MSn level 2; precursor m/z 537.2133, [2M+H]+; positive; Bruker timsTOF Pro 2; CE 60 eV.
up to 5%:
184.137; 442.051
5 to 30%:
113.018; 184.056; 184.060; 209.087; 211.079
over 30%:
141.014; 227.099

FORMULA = C13H14F2N2O2
FRAGMENTS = 227.099 C11H13F2N2O+, 209.087 C11H11F2N2+, 141.014 C7H3F2O+
SMILES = c1cc(F)cc(F)c1C(=O)N1CCN(C(C)=O)CC1
